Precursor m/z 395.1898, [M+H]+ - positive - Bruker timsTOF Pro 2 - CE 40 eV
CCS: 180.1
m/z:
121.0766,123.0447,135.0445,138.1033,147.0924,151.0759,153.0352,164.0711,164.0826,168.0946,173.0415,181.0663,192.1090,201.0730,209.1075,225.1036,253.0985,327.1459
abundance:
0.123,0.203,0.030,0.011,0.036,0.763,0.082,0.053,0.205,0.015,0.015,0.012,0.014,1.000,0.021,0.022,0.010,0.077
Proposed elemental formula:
C19H24F2N4O3
Any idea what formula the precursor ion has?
C19H25F2N4O3+
Can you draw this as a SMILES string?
CCOc1cc(CN(C)C(=O)NC2CCc3[nH]ncc3C2)ccc1OC(F)F
